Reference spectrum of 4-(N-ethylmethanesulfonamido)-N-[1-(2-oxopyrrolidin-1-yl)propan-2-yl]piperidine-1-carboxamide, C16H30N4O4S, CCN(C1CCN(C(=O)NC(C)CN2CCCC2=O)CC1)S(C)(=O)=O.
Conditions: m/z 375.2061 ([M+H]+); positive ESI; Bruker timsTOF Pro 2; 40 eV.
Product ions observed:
84.0816 (42, C5H10N+), 98.0972 (4, C6H12N+), 125.1080 (5, C7H13N2+), 126.0917 (100, C7H12NO+), 169.0976 (34, C8H13N2O2+), 205.0648 (5), 207.1168 (8)
